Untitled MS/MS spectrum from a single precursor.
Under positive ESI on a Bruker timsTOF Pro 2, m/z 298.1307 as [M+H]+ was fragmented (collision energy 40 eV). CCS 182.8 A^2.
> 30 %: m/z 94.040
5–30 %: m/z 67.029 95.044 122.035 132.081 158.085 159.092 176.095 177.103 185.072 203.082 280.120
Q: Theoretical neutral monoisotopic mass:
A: 297.1226
Q: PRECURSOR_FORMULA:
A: C15H16N5O2+
Q: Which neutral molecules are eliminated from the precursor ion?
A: H2O (water) to 280.120
Q: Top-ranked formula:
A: C15H15N5O2
Q: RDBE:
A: 11
Q: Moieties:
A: amide, lactam, aniline nitrogen, benzene ring
Q: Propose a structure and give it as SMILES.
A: Nc1nccnc1C(=O)Nc1ccc2c(c1)CCCC(=O)N2
